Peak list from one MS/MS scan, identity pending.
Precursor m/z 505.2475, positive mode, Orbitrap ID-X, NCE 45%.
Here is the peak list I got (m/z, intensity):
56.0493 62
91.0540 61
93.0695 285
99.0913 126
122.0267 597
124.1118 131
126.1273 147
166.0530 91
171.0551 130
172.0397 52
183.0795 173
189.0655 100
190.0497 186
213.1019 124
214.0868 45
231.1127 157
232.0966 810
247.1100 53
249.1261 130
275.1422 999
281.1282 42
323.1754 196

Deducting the [M+H]+ adduct from the precursor gives 505.2475 - 1.0073 = 504.2402 Da.
Of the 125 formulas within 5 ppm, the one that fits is C25H36N4O5S (-0.8 ppm, RDBE 10).
Product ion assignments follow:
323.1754 C20H23N2O2+, loss of C5H14N2O3S
275.1422 C12H23N2O3S+, loss of C13H14N2O2
231.1127 C13H15N2O2+, loss of C12H22N2O3S
183.0795 C5H15N2O3S+, loss of C20H22N2O2
171.0551 C10H7N2O+, loss of C15H30N2O4S
126.1273 C8H16N+, loss of C17H21N3O5S
124.1118 C8H14N+, loss of C17H23N3O5S
122.0267 C3H8NO2S+, loss of C22H29N3O3
93.0695 C7H9+, loss of C18H28N4O5S
Identify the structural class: Quinolines and derivatives
This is Velusetrag (C25H36N4O5S): CC(C)n1c(=O)c(C(=O)NC2CC3CCC(C2)N3CC(O)CN(C)S(C)(=O)=O)cc2ccccc21
Isomers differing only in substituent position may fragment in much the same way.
